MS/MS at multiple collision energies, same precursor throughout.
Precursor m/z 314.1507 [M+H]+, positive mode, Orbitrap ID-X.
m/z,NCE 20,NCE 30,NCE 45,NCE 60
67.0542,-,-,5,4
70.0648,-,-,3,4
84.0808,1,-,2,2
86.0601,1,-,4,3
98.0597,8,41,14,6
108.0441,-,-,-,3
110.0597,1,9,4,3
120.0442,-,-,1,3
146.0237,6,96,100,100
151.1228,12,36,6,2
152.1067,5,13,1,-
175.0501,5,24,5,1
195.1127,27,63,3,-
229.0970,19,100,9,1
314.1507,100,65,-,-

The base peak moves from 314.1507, C17H20N3O3+, at the lowest energy to 146.0237, C8H4NO2+, at the highest.
Fragments: 229.0970 C13H13N2O2+, 195.1127 C10H15N2O2+, 175.0501 C9H7N2O2+, 152.1067 C9H14NO+, 151.1228 C9H15N2+, 146.0237 C8H4NO2+, 98.0597 C5H8NO+
Formula: C17H19N3O3
Smiles: O=C(c1cc2ncccc2o1)N1CCCC(N2CCCC2=O)C1
